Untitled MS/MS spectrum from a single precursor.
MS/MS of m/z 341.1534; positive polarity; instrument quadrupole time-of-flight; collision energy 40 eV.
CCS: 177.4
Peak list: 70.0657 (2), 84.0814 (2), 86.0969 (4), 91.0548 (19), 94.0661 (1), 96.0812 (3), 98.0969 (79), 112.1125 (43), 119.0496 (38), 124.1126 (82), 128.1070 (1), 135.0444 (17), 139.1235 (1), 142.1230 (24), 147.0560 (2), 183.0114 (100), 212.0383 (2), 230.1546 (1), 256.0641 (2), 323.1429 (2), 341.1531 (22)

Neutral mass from [M+H]+: 341.1534 - 1.0073 = 340.1461 Da.
10 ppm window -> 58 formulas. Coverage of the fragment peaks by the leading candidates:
C14H18F2N6O2 +0.6 ppm, 99%
C16H24N2O4S +1.3 ppm, 100%
C16H22ClFN4O -1.5 ppm, 99%
Of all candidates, C16H24N2O4S explains the product ions best (+1.3 ppm, RDBE 6).
The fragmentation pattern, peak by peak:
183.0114 C8H7O3S+, loss of C8H18N2O
124.1126 C8H14N+, loss of C8H11NO4S
119.0496 C8H7O+, loss of C8H18N2O3S
112.1125 C7H14N+, loss of C9H11NO4S
98.0969 C6H12N+, loss of C10H13NO4S
Taken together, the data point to O1CCc2cccc(S(=O)(=O)NCC(O)CN3CCCCC3)c21 (C16H24N2O4S).
